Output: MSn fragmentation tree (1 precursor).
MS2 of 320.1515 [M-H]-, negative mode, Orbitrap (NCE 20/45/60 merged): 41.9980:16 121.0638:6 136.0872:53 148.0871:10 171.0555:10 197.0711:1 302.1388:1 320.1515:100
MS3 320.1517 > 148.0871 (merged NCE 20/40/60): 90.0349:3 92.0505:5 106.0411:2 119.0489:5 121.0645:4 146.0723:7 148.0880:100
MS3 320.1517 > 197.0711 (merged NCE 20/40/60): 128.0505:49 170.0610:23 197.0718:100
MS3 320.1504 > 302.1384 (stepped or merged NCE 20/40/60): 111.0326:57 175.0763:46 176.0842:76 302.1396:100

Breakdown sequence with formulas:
C18H18N5O- -(C10H8N2O)-> C8H10N3-
C18H18N5O- -(C6H9N3)-> C12H9N2O-
1. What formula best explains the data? C18H19N5O
2. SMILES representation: Cc1nc(C2CCN(C(=O)c3ccc4ncccc4c3)CC2)n[nH]1
3. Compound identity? 6-[4-(5-METHYL-4H-1,2,4-TRIAZOL-3-YL)PIPERIDINE-1-CARBONYL]QUINOLINE
